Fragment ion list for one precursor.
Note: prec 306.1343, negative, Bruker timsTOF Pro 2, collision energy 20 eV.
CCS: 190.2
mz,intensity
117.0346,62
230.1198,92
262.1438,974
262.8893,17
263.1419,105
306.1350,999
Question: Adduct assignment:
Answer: [M-H]-
Question: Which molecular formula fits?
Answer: C16H21NO5
Question: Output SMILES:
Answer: COCC1CC(OC)CN1C(=O)Cc1ccc(C(=O)O)cc1
